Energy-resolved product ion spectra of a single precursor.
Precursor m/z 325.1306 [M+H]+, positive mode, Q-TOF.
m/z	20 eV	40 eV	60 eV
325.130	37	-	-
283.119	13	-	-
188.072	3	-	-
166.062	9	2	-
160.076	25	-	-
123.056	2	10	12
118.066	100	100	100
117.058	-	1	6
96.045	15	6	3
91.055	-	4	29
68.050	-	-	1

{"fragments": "283.119 C15H15N4O2+; 160.076 C10H10NO+; 118.066 C8H8N+; 96.045 C5H6NO+; 91.055 C7H7+", "formula": "C17H16N4O3", "smiles": "CC(=O)N1c2ccccc2CC1c1nc(Cc2cnc(C)o2)no1", "name": "1-[(2S)-2-{3-[(2-methyl-1,3-oxazol-5-yl)methyl]-1,2,4-oxadiazol-5-yl}-2,3-dihydro-1H-indol-1-yl]ethan-1-one"}
